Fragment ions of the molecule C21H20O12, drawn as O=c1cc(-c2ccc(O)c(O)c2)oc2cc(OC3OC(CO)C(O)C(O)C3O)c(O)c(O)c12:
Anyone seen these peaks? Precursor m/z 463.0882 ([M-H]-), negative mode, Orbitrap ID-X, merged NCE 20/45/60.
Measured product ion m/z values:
strong (>30%): 463.088 [C21H19O12-] 301.035 [C15H9O7-] 300.027 [C15H8O7-]
medium (5-30%): 136.988
weak (<5%): 299.020 [C15H7O7-] 283.025 [C15H7O6-] 255.030 [C14H7O5-] 228.042 227.035 216.043 201.019 [C11H5O4-]
